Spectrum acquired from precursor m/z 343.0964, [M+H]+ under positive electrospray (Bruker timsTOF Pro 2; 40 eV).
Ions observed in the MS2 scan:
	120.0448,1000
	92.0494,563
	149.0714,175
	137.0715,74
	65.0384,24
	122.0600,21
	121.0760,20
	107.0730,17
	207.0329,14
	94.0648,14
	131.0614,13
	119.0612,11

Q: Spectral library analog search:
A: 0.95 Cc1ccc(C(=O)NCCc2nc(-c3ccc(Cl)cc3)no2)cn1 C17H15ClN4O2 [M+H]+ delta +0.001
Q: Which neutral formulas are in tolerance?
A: C17H15ClN4O2 (+2.3 ppm), C15H11F5N4 (-3.7 ppm), C13H21Cl2FN2O3 (-6.4 ppm), C10H12ClFN10O (+6.8 ppm), C16H16F2O6 (-6.9 ppm); 101 CHNOPSFCl formulas within 10 ppm
Q: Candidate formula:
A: C17H15ClN4O2
Q: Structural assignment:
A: Cc1ccc(C(=O)NCCc2nc(-c3cccc(Cl)c3)no2)cn1
